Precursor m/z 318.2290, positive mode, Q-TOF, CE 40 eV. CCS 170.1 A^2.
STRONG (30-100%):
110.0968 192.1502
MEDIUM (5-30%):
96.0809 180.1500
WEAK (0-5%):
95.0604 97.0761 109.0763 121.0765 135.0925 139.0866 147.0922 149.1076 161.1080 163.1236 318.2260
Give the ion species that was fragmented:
[M+H]+
Theoretical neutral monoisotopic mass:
317.2216
Predicted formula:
C17H27N5O
Formula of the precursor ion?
C17H28N5O+
Does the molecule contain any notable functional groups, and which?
amide; tertiary amine; nitrile; piperidine; imidazole
Give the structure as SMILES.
CN(CCC#N)C(=O)CCN1CCCC(Cc2nccn2C)C1
